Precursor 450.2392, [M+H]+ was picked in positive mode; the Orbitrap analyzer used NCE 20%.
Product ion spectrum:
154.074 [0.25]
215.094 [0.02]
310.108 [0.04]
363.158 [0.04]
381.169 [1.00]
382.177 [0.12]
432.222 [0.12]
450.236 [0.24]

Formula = C26H31N3O4
Smiles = C=CC(C)(C)C1(CC2NC(=O)C3CCCN3C2=O)C(=O)Nc2cc3c(cc21)C=CC(C)(C)O3
Name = Asperversiamide H
Main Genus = Aspergillus
